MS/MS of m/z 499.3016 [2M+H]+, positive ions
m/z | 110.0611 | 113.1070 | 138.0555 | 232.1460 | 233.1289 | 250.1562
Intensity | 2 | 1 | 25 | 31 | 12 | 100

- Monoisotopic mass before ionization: 249.1477
- What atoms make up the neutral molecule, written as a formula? C13H19N3O2
- What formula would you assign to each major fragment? 250.1562 C13H20N3O2+; 232.1460 C13H18N3O+; 138.0555 C7H8NO2+
- RDBE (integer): 6
- Which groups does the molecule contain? amide; primary amine; pyrrolidine
- Best-matching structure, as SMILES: Cc1cc(CCC(=O)N2CC3CCC3(N)C2)no1
- Instrument: Bruker timsTOF Pro 2
- Which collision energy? 40 eV
- Collision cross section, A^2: 214.3
